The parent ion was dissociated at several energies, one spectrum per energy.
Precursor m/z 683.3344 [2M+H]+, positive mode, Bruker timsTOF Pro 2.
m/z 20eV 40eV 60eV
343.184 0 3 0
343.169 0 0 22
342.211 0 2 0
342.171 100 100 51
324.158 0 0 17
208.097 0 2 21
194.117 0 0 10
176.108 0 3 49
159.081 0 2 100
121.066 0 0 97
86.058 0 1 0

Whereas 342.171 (C20H24NO4+) is the most intense fragment under gentle conditions, 159.081 (C11H11O+) prevails under harsh ones.
1. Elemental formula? C20H23NO4
2. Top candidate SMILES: COc1ccc(CC(=O)N2CC(O)CC2c2cccc(OC)c2)cc1
